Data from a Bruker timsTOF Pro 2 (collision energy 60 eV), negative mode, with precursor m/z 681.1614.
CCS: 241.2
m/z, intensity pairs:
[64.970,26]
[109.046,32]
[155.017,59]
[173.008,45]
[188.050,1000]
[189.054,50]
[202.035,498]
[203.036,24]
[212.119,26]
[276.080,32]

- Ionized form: [2M-H]-
- How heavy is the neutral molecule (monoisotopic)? 341.0846
- Give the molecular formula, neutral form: C14H16FN3O4S
- Functional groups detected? carboxylic acid, sulfonamide, benzene ring, pyrazole, aryl fluoride
- Give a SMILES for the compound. C(=O)(O)c1cc(C)cc(S(=O)(=O)N(C)CCn2cccn2)c1F
